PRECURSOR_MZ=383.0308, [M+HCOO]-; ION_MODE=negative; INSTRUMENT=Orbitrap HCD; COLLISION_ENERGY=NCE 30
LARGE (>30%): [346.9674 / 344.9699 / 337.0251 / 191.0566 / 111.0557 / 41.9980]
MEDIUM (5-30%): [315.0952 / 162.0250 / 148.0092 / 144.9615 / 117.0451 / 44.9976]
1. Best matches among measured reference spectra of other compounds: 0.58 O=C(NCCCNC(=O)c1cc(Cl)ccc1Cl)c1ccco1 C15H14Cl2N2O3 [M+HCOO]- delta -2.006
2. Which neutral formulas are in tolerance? C12H16ClO7P (+1.1 ppm), C13H11F4O4P (-1.5 ppm), C14H12Cl2N4O2 (-3.4 ppm); 67 CHNOPSFCl formulas within 5 ppm
3. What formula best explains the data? C14H12Cl2N4O2
